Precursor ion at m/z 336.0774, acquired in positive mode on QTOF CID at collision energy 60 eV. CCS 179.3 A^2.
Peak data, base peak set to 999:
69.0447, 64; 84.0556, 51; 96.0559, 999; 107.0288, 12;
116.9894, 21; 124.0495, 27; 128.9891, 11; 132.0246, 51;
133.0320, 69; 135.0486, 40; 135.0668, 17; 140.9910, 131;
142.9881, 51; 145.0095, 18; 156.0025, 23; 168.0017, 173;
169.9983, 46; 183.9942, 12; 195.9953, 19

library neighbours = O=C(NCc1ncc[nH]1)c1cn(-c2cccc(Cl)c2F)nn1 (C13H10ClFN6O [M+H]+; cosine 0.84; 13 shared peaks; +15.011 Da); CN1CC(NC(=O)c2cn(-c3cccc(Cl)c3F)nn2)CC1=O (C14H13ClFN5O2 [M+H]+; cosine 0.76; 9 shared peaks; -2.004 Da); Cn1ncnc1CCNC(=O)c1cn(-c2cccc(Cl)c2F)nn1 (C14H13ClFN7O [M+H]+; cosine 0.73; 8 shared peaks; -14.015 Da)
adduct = [M+H]+
neutral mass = 335.0698
candidate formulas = C13H11ClFN7O (+1.1 ppm), C12H16Cl2FN5O (-4.4 ppm), C11H23Cl2NO4S (-7.0 ppm), C19H8F3N3 (+9.2 ppm); 89 CHNOPSFCl formulas within 10 ppm
formula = C13H11ClFN7O
fragments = 96.0559 C4H6N3+, 84.0556 C3H6N3+
smiles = Cn1ncnc1CNC(=O)c1cn(-c2cccc(Cl)c2F)nn1
name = 1-(3-chloro-2-fluorophenyl)-N-[(1-methyl-1H-1,2,4-triazol-5-yl)methyl]-1H-1,2,3-triazole-4-carboxamide
